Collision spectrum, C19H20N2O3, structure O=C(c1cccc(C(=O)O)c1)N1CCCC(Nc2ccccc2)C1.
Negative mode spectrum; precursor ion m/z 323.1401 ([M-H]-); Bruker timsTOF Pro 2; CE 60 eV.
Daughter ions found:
{"ms2": [[77.040, 7, "C6H5-"], [92.051, 100, "C6H6N-"], [118.066, 4, "C8H8N-"], [134.061, 3, "C8H8NO-"], [144.046, 6, "C9H6NO-"]]}
